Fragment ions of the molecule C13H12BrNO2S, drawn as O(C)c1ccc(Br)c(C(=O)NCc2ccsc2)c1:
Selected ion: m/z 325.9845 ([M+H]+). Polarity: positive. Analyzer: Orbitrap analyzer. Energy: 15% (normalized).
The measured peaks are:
+++ [over 30%] at m/z 212.955 [C8H6BrO2+] / 97.010 [C5H5S+].
++ [5 to 30%] at m/z 325.985 [C13H13BrNO2S+] / 241.981 [C9H9BrNO2+].
